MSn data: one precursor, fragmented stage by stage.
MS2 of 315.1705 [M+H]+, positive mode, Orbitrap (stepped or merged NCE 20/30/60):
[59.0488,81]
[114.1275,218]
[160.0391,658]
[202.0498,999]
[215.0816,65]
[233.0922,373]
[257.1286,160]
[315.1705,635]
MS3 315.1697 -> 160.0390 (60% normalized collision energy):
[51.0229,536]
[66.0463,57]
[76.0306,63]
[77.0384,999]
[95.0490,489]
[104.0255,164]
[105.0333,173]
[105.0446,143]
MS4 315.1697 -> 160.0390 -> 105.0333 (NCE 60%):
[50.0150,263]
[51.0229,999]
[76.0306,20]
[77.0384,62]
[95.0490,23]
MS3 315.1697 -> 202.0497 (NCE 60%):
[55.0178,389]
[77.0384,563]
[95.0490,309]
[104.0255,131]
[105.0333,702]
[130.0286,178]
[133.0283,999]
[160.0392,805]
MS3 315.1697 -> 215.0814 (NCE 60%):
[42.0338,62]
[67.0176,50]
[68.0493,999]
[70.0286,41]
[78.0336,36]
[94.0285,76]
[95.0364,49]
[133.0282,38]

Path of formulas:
C18H23N2O3+ -(C9H17NO)-> C9H6NO2+ -(C2HNO)-> C7H5O+
C18H23N2O3+ -(C7H15N)-> C11H8NO3+
C18H23N2O3+ -(C6H12O)-> C12H11N2O2+
- Identify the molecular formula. C18H22N2O3
- What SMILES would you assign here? CN(C(=O)CCN1C(=O)c2ccccc2C1=O)C1CCCCC1
